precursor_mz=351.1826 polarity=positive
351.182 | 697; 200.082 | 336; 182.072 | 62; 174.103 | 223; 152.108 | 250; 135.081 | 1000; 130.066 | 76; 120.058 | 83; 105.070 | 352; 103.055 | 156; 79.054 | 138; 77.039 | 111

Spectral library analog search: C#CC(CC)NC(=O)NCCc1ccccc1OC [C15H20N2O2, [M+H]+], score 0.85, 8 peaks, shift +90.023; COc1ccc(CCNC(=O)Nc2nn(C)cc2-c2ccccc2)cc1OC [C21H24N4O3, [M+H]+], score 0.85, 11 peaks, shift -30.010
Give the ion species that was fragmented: [M+H]+
Formulas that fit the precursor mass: C16H30O6S (-2.8 ppm), C20H22N4O2 (+3.0 ppm), C14H24F2N4O4 (-3.5 ppm), C19H26O6 (+6.8 ppm), C10H26N10S2 (-8.6 ppm); 45 CHNOPSFCl formulas within 10 ppm
Give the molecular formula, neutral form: C20H22N4O2
What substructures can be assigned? methoxy; urea; benzene ring; pyrazole
Proposed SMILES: COc1cccc(CCNC(=O)Nc2nn(C)cc2-c2ccccc2)c1
Instrument: Bruker timsTOF Pro 2
Collision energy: stepped 20/40/60 eV
CCS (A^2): 181.1
